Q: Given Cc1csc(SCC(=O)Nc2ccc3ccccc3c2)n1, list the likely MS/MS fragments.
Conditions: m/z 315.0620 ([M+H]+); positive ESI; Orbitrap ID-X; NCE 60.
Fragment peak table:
44.979	4	CHS+
58.995	25	C2H3S+
85.010	3
100.021	6	C4H6NS+
102.967	97
129.070	4	C10H9+
141.070	3
143.993	100	C5H6NS2+
144.080	4	C10H10N+
156.081	3	C11H10N+
162.004	2
171.989	12	C6H6NOS2+
182.060	3	C12H8NO+
